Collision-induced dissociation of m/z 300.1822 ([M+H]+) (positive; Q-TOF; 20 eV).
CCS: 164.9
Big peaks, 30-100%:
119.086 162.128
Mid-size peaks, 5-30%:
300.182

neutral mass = 299.1746
candidate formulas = C16H21N5O (+1.0 ppm), C12H26FNO6 (+1.7 ppm), C16H29NS2 (+2.6 ppm), C15H25NO5 (+5.5 ppm), C10H23F2N5O3 (-6.6 ppm); 16 CHNOPSFCl formulas within 10 ppm
formula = C16H21N5O
fragments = 162.128 C11H16N+; 119.086 C9H11+
smiles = Cc1ccc(C)c(CN(C)Cc2nnc3n2CCNC3=O)c1
